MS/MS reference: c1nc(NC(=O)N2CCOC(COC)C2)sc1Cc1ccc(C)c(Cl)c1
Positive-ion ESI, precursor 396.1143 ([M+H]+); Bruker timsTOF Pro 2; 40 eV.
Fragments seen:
74.061 [45] <C3H8NO+>
100.076 [102] <C5H10NO+>
102.055 [56] <C4H8NO2+>
114.055 [37] <C5H8NO2+>
132.102 [283] <C6H14NO2+>
139.031 [43] <C8H8Cl+>
265.020 [999] <C12H10ClN2OS+>
